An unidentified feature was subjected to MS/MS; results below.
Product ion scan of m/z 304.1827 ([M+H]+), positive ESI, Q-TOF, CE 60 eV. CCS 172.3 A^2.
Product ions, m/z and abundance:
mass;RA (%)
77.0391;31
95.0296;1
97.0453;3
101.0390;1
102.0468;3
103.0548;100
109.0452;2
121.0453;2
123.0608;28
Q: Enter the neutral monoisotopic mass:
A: 303.1747
Q: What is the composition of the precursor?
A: C17H23FN3O+
Q: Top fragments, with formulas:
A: 123.0608 C8H8F+, 77.0391 C6H5+
Q: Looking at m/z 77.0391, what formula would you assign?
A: C6H5+
Q: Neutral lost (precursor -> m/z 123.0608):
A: C9H15N3O
Q: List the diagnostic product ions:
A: 77.0391 = phenyl
Q: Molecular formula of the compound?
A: C17H22FN3O
Q: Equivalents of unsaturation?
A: 8
Q: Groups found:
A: tertiary amine, benzene ring, aryl fluoride
Q: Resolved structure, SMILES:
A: CC(C)c1nnc(CN(CCc2cccc(F)c2)C2CC2)o1
Q: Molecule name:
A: N-[2-(3-fluorophenyl)ethyl]-N-{[5-(propan-2-yl)-1,3,4-oxadiazol-2-yl]methyl}cyclopropanamine
